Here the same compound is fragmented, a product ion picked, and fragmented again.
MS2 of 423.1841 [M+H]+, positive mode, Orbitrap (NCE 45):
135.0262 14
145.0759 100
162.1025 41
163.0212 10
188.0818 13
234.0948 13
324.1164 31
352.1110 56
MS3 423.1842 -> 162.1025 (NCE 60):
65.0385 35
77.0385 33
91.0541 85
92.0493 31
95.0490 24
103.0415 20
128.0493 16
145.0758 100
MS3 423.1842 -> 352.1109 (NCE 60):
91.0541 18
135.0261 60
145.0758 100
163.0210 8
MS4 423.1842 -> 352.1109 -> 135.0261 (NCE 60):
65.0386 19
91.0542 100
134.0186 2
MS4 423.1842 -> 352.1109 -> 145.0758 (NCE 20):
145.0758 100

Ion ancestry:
C23H27N4O2S+ -(C14H15NO2S)-> C9H12N3+
C23H27N4O2S+ -(C4H9N)-> C19H18N3O2S+ -(C11H11N3O2)-> C8H7S+
C23H27N4O2S+ -(C4H9N)-> C19H18N3O2S+ -(C10H9NO2S)-> C9H9N2+
1. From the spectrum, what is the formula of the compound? C23H26N4O2S
2. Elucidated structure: Cn1c(CNC(=O)C2CCc3sc(C(=O)N4CCCC4)cc3C2)nc2ccccc21
